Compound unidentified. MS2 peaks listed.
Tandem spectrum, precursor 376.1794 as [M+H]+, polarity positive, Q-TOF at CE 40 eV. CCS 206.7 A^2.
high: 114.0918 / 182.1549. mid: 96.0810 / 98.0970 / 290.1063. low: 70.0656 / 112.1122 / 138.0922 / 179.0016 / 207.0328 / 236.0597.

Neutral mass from [M+H]+: 376.1794 - 1.0073 = 375.1721 Da.
72 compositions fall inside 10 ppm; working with C20H26ClN3O2 (+2.0 ppm; RDBE 9).
Subformula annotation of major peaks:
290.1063 C15H17ClN3O+, loss of C5H10O
182.1549 C11H20NO+, loss of C9H7ClN2O
114.0918 C6H12NO+, loss of C14H15ClN2O
98.0970 C6H12N+, loss of C14H15ClN2O2
96.0810 C6H10N+, loss of C14H17ClN2O2
Formula C20H26ClN3O2 - structure N#Cc1ccc(NC(=O)CCN2CCC(OC3CCCC3)CC2)cc1Cl.
